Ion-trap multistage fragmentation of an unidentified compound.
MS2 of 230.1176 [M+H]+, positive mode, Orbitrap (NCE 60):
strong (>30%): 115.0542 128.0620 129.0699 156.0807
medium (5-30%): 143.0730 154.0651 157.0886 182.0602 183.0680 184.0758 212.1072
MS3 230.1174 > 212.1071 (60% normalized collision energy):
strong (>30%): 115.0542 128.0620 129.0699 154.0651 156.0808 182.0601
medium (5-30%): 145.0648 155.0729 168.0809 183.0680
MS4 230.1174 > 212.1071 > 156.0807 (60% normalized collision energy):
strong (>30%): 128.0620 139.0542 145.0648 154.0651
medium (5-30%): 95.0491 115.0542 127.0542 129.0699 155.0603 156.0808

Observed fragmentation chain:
C14H16NO2+ -(H2O)-> C14H14NO+ -(C3H4O)-> C11H10N+
Identify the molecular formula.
C14H15NO2
Tentative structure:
CCn1cc(-c2ccccc2)c(C(=O)O)c1C
